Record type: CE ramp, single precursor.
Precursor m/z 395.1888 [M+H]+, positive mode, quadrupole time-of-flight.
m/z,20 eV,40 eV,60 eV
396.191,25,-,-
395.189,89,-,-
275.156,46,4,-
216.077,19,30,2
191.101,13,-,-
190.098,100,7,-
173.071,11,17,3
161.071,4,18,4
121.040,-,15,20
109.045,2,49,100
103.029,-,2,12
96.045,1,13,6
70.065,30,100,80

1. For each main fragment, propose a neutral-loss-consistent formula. 275.156 C16H20FN2O+; 216.077 C11H10N3O2+; 173.071 C10H9N2O+; 161.071 C9H9N2O+; 121.040 C6H5N2O+; 109.045 C7H6F+; 103.029 C6H3N2+; 96.045 C5H6NO+
2. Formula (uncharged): C22H23FN4O2
3. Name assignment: 3-[(5-cyanopyridin-2-yl)oxy]-N-{[1-(2-fluorophenyl)cyclobutyl]methyl}pyrrolidine-1-carboxamide
4. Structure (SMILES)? N#Cc1ccc(OC2CCN(C(=O)NCC3(c4ccccc4F)CCC3)C2)nc1
